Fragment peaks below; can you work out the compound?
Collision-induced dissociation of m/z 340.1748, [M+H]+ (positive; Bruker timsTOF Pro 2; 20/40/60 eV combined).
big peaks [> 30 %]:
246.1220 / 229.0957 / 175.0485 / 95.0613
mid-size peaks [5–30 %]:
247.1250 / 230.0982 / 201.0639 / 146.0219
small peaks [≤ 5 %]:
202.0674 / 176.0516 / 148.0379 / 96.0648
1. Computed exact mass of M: 339.1671
2. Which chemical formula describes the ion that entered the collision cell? C16H21F3N5+
3. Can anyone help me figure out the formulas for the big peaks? 246.1220 C11H15F3N3+; 229.0957 C11H12F3N2+; 201.0639 C9H8F3N2+; 175.0485 C7H6F3N2+; 146.0219 C6H3F3N+; 95.0613 C5H7N2+
4. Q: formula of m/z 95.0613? C5H7N2+
5. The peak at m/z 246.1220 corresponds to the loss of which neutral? C5H6N2
6. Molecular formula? C16H20F3N5
7. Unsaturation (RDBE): 8
8. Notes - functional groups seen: secondary amine; pyridine; piperidine; pyrazole; trifluoromethyl
9. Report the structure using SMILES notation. Cc1n[nH]cc1CNC1CCN(c2ccc(C(F)(F)F)cn2)CC1
